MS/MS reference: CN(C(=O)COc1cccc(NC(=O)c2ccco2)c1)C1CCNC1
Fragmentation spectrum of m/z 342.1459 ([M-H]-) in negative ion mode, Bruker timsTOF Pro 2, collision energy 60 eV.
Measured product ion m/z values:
| m/z | rel. int. | ion |
|---|---|---|
| 67.0181 | 7 | C4H3O- |
| 134.0249 | 100 | C7H4NO2- |
| 144.0452 | 55 | C9H6NO- |
| 146.0234 | 8 |  |
| 147.0315 | 13 |  |
| 158.0233 | 12 |  |
| 172.0405 | 93 | C10H6NO2- |
| 200.0354 | 50 | C11H6NO3- |
